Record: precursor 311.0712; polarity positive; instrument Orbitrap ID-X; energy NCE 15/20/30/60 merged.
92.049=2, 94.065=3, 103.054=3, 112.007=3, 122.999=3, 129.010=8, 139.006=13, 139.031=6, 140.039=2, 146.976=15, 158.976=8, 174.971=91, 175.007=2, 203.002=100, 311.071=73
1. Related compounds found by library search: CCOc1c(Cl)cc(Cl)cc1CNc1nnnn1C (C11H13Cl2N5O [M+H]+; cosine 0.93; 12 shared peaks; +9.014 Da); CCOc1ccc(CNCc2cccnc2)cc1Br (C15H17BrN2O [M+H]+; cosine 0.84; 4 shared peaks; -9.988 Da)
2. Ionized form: [M+H]+
3. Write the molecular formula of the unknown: C15H16Cl2N2O
4. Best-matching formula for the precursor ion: C15H17Cl2N2O+
5. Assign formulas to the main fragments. 203.002 C9H9Cl2O+, 174.971 C7H5Cl2O+, 158.976 C7H5Cl2+, 146.976 C6H5Cl2+, 139.031 C8H8Cl+
6. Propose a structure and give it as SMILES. CCOc1c(Cl)cc(Cl)cc1CNCc1cccnc1
